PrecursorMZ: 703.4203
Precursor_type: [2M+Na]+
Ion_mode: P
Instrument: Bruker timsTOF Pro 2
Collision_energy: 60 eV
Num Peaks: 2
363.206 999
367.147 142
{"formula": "C21H28N2O2"}
